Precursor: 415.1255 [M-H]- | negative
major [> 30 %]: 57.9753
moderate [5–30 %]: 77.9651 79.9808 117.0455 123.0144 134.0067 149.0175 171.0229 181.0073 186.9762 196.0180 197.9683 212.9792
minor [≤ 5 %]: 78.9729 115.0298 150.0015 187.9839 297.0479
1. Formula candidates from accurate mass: C20H24N4O2S2 (-3.1 ppm), C18H23F2N2O5P (+3.6 ppm), C16H25F4N2O2PS (+4.2 ppm); 103 CHNOPSFCl formulas within 5 ppm
2. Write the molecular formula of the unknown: C20H24N4O2S2
3. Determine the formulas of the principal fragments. 197.9683 C7H4NO2S2-, 123.0144 C6H5NS-, 57.9753 CNS-
4. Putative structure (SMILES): NS(=O)(=O)c1ccc(NC(=S)N2CCN(CC=Cc3ccccc3)CC2)cc1
5. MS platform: Orbitrap ID-X
6. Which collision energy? NCE 60
